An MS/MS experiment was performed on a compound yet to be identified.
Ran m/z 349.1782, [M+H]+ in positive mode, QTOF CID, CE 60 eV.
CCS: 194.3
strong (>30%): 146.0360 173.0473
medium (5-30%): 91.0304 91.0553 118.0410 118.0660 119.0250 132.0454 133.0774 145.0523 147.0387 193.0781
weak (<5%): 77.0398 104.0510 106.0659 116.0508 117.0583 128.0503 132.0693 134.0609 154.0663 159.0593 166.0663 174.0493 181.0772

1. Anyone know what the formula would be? C19H20N6O
2. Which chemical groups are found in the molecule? amide, tertiary amine, benzene ring, pyridine
3. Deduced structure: CCCN1Cc2cccc(NC(=O)c3ccc(-n4cncn4)nc3)c2C1
